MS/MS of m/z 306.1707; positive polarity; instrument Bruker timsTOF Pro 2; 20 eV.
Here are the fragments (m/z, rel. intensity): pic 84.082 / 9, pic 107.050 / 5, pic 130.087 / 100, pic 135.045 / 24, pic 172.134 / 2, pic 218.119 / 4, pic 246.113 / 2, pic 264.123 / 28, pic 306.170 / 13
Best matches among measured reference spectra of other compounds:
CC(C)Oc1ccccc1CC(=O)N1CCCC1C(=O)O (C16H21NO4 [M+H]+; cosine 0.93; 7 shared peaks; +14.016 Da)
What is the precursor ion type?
[M+H]+
Formula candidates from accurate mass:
C10H20F5N5 (-1.5 ppm), C17H23NO4 (+2.3 ppm), C15H28FNS2 (-4.2 ppm), C7H22ClF2N9 (-6.7 ppm); 18 CHNOPSFCl formulas within 10 ppm
Q: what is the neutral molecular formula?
C17H23NO4
Major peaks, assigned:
264.123 C14H18NO4+; 135.045 C8H7O2+; 130.087 C6H12NO2+; 107.050 C7H7O+; 84.082 C5H10N+
Annotation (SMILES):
CC(C)Oc1ccccc1CC(=O)N1CCCCC1C(=O)O
Give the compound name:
1-{2-[2-(propan-2-yloxy)phenyl]acetyl}piperidine-2-carboxylic acid
